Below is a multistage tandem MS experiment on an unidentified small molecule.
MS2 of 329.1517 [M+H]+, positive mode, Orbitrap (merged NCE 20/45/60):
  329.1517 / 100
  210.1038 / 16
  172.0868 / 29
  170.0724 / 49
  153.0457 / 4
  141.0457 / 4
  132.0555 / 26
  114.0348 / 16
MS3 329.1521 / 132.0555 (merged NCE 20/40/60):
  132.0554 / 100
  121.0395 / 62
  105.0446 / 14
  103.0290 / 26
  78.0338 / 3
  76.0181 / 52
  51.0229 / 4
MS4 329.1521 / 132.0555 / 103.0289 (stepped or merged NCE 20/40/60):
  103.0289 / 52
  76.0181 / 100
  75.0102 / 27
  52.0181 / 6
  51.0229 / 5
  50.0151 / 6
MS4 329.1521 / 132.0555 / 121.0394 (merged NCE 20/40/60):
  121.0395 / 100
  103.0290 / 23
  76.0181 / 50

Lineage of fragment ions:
C16H18FN6O+, minus C9H12FN3O gives C7H6N3+, minus CH3N gives C6H3N2+
FORMULA	C16H17FN6O
SMILES	Cc1nc(N(C)CC2CN(c3ccc(C#N)cn3)C2)[nH]c(=O)c1F
